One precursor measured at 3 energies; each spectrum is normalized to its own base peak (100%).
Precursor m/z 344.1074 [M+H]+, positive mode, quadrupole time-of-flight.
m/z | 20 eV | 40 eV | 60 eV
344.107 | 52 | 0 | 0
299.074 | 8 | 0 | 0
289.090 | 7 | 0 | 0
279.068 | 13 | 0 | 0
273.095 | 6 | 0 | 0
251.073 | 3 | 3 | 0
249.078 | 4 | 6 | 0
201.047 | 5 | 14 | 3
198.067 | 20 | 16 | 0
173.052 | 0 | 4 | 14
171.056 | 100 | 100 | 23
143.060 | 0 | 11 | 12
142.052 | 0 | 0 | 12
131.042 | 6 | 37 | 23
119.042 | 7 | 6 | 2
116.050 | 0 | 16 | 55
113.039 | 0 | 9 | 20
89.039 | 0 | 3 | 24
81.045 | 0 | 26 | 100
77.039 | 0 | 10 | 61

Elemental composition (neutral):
C15H11F2N7O
Proposed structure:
O=c1c2cnn(-c3ccccc3)c2nnn1Cc1nccn1C(F)F
